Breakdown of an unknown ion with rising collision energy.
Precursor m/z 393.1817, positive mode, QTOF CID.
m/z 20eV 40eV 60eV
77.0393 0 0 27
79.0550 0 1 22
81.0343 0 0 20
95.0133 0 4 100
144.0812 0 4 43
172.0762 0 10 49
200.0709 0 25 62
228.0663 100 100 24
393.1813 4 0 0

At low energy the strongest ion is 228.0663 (C13H10NO3+), but at high energy 95.0133 (C5H3O2+) outgrows it.
{"adduct": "[M+H]+", "formula": "C23H24N2O4", "smiles": "Cc1ccc(C(=O)Nc2cc(C(C)(C)C)ccc2O)cc1NC(=O)c1ccco1"}
